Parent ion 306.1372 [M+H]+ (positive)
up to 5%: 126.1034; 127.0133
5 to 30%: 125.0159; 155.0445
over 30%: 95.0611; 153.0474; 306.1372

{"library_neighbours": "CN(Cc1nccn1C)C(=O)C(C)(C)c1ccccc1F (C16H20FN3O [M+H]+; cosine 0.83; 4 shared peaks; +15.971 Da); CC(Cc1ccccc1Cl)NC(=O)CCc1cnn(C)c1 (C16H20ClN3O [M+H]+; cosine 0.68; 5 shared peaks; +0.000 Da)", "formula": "C16H20ClN3O", "precursor_ion": "C16H21ClN3O+", "fragments": "153.0474 C9H10Cl+; 126.1034 C6H12N3+; 125.0159 C7H6Cl+; 95.0611 C5H7N2+", "groups": "amide, benzene ring, imidazole, aryl chloride", "smiles": "c1cnc(CN(C)C(=O)C(C)(C)c2ccccc2Cl)n1C", "instrument": "Bruker timsTOF Pro 2", "collision_energy": "20 eV", "ccs": "166.0"}
